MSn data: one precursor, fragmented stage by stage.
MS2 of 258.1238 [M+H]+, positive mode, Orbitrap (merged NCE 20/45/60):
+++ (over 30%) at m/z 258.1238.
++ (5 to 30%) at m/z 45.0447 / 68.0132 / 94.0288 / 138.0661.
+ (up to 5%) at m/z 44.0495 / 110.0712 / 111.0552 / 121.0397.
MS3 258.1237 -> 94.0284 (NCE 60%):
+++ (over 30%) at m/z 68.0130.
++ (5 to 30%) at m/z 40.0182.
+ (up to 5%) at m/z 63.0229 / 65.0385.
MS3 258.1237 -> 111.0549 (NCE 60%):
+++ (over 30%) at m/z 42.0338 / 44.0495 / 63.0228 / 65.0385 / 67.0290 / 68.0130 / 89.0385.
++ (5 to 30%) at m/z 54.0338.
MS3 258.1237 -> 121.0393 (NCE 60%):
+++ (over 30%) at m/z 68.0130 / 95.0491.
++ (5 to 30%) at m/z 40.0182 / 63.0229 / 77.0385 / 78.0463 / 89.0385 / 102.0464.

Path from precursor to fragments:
C14H16N3O2+ -(C8H11NO)-> C6H5N2O+
Deduce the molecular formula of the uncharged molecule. C14H15N3O2. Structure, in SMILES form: O=c1cc(N2CCOC(c3ccccc3)C2)nc[nH]1.
